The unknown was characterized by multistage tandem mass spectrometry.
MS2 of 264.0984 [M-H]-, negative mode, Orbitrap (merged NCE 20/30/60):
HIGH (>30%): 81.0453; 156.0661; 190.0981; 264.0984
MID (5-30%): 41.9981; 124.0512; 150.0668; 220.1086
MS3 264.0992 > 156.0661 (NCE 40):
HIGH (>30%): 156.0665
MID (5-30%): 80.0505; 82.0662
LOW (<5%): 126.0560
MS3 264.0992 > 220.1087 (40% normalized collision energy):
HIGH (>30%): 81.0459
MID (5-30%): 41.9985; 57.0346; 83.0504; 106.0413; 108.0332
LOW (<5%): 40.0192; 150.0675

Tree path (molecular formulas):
C12H14N3O4- -(C5H4N2O)-> C7H10NO3-
C12H14N3O4- -(CO2)-> C11H14N3O2-
{"formula": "C12H15N3O4", "smiles": "Cc1[nH]ncc1C(=O)N1CC2COCC2(C(=O)O)C1"}
